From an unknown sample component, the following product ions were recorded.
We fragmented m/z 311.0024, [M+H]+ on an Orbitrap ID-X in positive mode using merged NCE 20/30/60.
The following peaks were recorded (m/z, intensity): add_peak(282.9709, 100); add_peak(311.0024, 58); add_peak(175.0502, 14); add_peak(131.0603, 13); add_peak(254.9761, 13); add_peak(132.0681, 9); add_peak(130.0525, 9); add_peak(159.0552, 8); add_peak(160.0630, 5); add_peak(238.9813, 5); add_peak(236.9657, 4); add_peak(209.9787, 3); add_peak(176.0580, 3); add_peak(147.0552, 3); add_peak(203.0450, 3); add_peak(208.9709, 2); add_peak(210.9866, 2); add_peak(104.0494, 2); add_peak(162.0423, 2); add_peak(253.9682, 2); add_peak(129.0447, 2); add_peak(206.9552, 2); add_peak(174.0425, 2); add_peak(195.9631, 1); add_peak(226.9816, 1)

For [M+H]+ the neutral molecule weighs 311.0024 - 1.0073 = 309.9951.
Elemental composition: C12H11BrN2O3, -0.6 ppm, RDBE 8.
Fragment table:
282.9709 C10H8BrN2O3+, loss of ethylene (C2H4)
254.9761 C9H8BrN2O2+, loss of C3H4O
175.0502 C9H7N2O2+, loss of C3H5BrO
132.0681 C8H8N2+, loss of C4H4BrO3
131.0603 C8H7N2+, loss of C4H5BrO3
For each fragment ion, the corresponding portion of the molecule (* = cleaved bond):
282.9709 *OC(=O)c1cnc2ccc(OC)nc2c1Br
Verdict: O=C(OCC)c1cnc2ccc(OC)nc2c1Br (formula C12H11BrN2O3).
